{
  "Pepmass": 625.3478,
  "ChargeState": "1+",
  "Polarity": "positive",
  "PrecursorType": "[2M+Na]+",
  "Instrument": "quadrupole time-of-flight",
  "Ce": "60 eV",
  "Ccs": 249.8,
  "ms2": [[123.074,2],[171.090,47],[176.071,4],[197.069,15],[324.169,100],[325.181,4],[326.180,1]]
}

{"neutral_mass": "301.1790", "formula": "C17H23N3O2", "precursor_ion": "C34H46N6NaO4+", "fragments": "324.169 C17H23N3NaO2+; 197.069 C10H10N2NaO+; 176.071 C10H10NO2+; 171.090 C9H12N2Na+", "smiles": "O=C(NC1CCCc2cccnc21)NC1CC12CCOCC2"}
